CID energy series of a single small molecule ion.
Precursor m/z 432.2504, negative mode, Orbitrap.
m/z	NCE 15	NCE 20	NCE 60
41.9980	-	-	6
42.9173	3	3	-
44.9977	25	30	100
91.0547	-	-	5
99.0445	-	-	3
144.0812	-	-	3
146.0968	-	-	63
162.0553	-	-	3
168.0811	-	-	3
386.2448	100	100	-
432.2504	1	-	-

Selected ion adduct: [M+HCOO]-. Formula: C22H33N3O3. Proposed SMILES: CC1OCC(=O)N(Cc2ccccc2)C1C(=O)NC1CC(C)(C)NC(C)(C)C1.
